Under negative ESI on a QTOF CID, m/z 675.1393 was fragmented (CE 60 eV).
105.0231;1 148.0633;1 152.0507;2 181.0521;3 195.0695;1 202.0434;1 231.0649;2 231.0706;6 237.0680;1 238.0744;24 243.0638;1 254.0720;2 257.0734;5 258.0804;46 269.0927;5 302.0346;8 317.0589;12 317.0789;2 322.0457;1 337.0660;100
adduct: [2M-H]-
formula: C15H15FN2O4S
smiles: CNC(=O)c1cccc(NS(=O)(=O)c2ccc(OC)cc2F)c1
